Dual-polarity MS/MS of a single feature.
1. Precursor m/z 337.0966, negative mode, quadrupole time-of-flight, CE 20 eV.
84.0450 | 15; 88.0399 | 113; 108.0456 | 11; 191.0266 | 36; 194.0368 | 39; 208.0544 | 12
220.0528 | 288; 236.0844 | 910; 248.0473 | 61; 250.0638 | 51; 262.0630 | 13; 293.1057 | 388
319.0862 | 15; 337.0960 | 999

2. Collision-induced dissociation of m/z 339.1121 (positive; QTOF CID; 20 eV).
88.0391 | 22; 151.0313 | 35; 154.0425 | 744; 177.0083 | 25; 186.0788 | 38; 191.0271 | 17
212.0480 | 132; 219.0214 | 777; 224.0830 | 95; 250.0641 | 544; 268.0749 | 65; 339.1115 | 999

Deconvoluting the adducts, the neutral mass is 338.1039 from 337.0966 as [M-H]-; 338.1048 from 339.1121 as [M+H]+.
1. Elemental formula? C16H19ClN2O4
2. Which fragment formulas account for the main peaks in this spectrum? from the [M+H]+ precursor, 250.0641 C13H13ClNO2+; 224.0830 C12H15ClNO+; 219.0214 C12H8ClO2+; 212.0480 C10H11ClNO2+; 154.0425 C8H9ClN+
3. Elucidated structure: CN(CC(=O)O)C(=O)C1CCC(=O)N(C)C1c1cccc(Cl)c1
4. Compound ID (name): 2-{1-[2-(3-chlorophenyl)-1-methyl-6-oxopiperidin-3-yl]-N-methylformamido}acetic acid
